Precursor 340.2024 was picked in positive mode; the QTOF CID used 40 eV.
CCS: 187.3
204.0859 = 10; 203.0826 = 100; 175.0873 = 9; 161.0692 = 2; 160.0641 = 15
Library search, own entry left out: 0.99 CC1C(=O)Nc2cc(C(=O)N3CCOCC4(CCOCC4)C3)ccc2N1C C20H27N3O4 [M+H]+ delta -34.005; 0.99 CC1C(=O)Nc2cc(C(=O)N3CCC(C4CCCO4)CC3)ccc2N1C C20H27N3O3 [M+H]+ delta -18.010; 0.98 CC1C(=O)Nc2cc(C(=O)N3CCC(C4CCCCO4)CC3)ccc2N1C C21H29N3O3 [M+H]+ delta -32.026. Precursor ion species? [M+H]+. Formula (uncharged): C20H25N3O2. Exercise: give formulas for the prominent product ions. 203.0826 C11H11N2O2+; 175.0873 C10H11N2O+; 160.0641 C9H8N2O+. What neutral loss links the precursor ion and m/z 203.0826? C9H15N. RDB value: 10. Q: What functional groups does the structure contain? amide; lactam; aniline nitrogen; benzene ring. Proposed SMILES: CC1C(=O)Nc2cc(C(=O)N3CC(C4CC4)C3C3CC3)ccc2N1C.
